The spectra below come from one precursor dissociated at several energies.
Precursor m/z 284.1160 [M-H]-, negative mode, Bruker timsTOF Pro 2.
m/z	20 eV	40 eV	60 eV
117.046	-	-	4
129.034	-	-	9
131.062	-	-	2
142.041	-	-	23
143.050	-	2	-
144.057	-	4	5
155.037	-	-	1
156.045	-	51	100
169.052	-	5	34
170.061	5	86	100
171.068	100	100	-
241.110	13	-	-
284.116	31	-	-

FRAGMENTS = 241.110 C13H13N4O-; 171.068 C9H7N4-; 169.052 C9H5N4-
FORMULA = C14H15N5O2
SMILES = c1nc2cc(-c3noc(C(C)(C)C(N)=O)n3)cc(C)c2[nH]1
